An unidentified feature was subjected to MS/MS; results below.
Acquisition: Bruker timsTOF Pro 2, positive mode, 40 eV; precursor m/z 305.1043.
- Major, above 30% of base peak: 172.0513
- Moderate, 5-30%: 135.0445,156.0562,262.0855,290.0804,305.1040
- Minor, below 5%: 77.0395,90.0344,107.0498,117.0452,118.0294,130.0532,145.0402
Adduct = [M+H]+
Formula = C17H12N4O2
Rdbe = 14
Smiles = COc1ccc(-c2nc(-c3ccc4nccnc4c3)no2)cc1
